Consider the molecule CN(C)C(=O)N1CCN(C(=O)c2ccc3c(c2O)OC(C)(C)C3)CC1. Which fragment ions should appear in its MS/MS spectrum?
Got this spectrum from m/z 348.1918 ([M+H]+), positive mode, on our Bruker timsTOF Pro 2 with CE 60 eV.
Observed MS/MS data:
65.039	6	C5H5+
72.045	15	C3H6NO+
77.039	8	C6H5+
79.055	8	C6H7+
91.055	31	C7H7+
93.034	7	C6H5O+
105.070	5	C8H9+
107.013	17	C6H3O2+
107.049	6	C7H7O+
107.085	5	C8H11+
113.071	14	C5H9N2O+
115.054	30	C9H7+
117.070	17	C9H9+
121.029	49	C7H5O2+
135.045	7	C8H7O2+
148.052	9	C7H6N3O+
149.024	54	C8H5O3+
161.024	12	C9H5O3+
163.039	12	C9H7O3+
191.071	100	C11H11O3+
